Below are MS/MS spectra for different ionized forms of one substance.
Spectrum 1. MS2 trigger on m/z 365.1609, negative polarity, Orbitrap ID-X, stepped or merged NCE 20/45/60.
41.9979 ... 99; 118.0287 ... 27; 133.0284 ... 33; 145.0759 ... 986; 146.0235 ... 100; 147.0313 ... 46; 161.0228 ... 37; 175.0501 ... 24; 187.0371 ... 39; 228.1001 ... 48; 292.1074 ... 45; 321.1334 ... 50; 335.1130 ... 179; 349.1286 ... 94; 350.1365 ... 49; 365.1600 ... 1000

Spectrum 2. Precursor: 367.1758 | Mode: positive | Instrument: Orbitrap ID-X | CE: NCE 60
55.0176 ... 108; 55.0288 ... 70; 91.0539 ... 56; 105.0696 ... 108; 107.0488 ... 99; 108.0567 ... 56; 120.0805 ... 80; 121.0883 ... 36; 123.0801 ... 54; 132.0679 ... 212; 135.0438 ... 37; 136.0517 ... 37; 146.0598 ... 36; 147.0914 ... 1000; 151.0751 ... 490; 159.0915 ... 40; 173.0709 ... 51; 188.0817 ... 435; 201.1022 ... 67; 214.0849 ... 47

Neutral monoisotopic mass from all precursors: 366.1682 from 365.1609 as [M-H]-; 366.1685 from 367.1758 as [M+H]+.
{"formula": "C20H22N4O3", "fragments": "from the [M-H]- precursor, 350.1365 C19H18N4O3-, 349.1286 C19H17N4O3-, 335.1130 C18H15N4O3-, 321.1334 C18H17N4O2-, 41.9979 CNO-", "smiles": "COc1ccc(Cc2n[nH]c(Nc3cc(C)cc(C)c3)nc2=O)cc1OC"}
